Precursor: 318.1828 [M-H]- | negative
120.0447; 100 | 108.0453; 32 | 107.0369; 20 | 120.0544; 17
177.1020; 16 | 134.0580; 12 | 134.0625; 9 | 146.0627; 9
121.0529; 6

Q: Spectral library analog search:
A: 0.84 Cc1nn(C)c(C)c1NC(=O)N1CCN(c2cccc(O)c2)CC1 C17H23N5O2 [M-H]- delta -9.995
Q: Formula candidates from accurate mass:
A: C17H25N3O3 (+1.5 ppm), C15H27F2N3S (+2.2 ppm), C12H25F4N3O2 (+5.6 ppm), C15H22FN7 (-6.3 ppm), C17H25F4N (-7.0 ppm); 17 CHNOPSFCl formulas within 10 ppm
Q: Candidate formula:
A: C17H25N3O3
Q: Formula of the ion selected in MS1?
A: C17H24N3O3-
Q: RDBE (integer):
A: 7
Q: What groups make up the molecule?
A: phenol, aniline nitrogen, urea, benzene ring, piperazine
Q: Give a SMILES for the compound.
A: CC1(C)OCCC1NC(=O)N1CCN(c2cccc(O)c2)CC1
Q: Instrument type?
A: Bruker timsTOF Pro 2
Q: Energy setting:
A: 60 eV
Q: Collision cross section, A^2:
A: 190.8
